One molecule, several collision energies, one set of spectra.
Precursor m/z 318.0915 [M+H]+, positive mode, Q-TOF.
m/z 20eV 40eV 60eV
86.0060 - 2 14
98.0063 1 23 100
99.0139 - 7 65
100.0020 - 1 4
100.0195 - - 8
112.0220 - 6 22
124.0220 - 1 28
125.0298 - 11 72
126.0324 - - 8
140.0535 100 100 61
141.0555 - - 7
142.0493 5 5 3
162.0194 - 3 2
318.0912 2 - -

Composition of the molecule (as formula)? C15H15N3O3S. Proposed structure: CCC(C)(NC(=O)c1cc(-c2ccco2)on1)c1nccs1.
